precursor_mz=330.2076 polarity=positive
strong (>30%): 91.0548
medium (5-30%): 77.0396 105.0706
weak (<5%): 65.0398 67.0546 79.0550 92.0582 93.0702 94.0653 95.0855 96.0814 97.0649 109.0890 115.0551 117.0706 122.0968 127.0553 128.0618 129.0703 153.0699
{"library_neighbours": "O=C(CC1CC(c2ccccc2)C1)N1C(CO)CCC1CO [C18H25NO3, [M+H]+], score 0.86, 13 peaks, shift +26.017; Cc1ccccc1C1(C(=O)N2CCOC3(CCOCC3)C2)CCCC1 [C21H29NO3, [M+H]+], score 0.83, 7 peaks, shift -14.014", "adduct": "[M+H]+", "candidate_formulas": "C15H30F3NOS (+0.9 ppm), C13H27N7OS (+1.7 ppm), C20H27NO3 (+3.7 ppm); 18 CHNOPSFCl formulas within 10 ppm", "formula": "C20H27NO3", "fragments": "153.0699 C12H9+, 105.0706 C8H9+, 93.0702 C7H9+, 91.0548 C7H7+, 77.0396 C6H5+", "diagnostic_ions": "91.0548 = benzyl/tropylium; 77.0396 = phenyl", "smiles": "c1ccccc1C1CC(CC(=O)NC2CC(O)C23CCOCC3)C1", "instrument": "Bruker timsTOF Pro 2", "collision_energy": "60 eV", "ccs": "180.9"}
